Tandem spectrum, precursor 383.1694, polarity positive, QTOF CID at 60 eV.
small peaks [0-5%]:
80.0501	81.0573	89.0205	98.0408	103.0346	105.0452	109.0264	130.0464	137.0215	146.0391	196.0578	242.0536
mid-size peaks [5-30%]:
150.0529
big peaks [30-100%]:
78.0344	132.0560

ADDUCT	[M+H]+
PRECURSOR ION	C18H22F3N4O2+
FORMULA	C18H21F3N4O2
SMILES	OC1(CCN2CCC(c3nc(-c4cccnc4)no3)(C(F)(F)F)C2)CCC1
